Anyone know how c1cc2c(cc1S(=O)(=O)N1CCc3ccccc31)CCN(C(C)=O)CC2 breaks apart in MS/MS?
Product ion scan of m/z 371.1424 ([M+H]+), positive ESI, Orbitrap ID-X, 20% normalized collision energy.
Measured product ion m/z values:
118.0648:9,119.0725:100,236.0741:3,254.0847:9,371.1424:7
